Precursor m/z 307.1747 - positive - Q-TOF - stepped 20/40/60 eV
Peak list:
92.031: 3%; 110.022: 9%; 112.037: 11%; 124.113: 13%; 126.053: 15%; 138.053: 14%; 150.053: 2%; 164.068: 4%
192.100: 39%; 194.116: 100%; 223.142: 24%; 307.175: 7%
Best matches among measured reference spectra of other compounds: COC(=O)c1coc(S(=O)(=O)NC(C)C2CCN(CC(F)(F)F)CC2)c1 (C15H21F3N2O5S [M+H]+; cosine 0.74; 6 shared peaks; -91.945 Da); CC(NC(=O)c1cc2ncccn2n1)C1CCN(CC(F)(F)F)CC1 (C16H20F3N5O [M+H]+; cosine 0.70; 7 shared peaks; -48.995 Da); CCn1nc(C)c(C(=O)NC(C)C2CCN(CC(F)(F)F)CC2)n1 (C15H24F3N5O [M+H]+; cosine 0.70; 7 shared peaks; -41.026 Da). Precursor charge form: [M+H]+. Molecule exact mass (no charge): 306.1667. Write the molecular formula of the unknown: C13H21F3N4O. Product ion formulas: 223.142 C10H18F3N2+; 194.116 C9H15F3N+; 192.100 C9H13F3N+. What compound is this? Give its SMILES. Cc1noc(CNC(C)C2CCN(CC(F)(F)F)CC2)n1.
